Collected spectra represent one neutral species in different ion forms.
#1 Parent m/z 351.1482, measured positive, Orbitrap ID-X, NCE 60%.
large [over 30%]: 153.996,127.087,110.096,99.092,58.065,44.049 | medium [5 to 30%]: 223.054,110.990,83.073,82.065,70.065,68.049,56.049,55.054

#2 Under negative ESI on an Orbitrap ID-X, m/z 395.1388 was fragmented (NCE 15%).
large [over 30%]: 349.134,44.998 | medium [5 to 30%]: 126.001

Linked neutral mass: 350.1409 from 351.1482 as [M+H]+; 350.1406 from 395.1388 as [M+HCOO]-
Which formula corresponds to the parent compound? C16H22N4O3S
For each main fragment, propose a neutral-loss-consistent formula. from the [M+H]+ precursor, 153.996 C6H4NO2S+; 127.087 C6H11N2O+; 110.096 C7H12N+; 99.092 C5H11N2+; 58.065 C3H8N+
Output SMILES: CN1CCC(N2CCC(NC(=O)c3ccc(C(N)=O)s3)CC2)C1=O
